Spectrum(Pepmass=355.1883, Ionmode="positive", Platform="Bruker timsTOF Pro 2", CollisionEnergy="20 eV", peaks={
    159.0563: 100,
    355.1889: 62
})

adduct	[M+H]+
formula	C18H22N6O2
fragments	159.0563 C9H7N2O+
smiles	CCn1c(C2CCN(C(=O)c3ccc4c(c3)ncn4C)CC2)n[nH]c1=O
name	4-ethyl-3-[1-(1-methyl-1H-1,3-benzodiazole-5-carbonyl)piperidin-4-yl]-4,5-dihydro-1H-1,2,4-triazol-5-one
